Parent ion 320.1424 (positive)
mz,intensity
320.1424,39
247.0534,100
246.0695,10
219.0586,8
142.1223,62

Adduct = [M+H]+
Neutral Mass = 319.1354
Candidate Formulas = C16H21N3O2S (-1.0 ppm), C16H18F5N (-2.6 ppm), C9H21N9S2 (-3.2 ppm), C11H24F3N3S2 (-3.9 ppm); 22 CHNOPSFCl formulas within 5 ppm
Formula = C16H21N3O2S
Fragments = 247.0534 C12H11N2O2S+, 246.0695 C12H12N3OS+, 219.0586 C11H11N2OS+, 142.1223 C8H16NO+
Smiles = CCC(C)NC(=O)CCCn1nc(-c2cccs2)ccc1=O
Instrument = Orbitrap ID-X
Collision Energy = 20% (normalized)
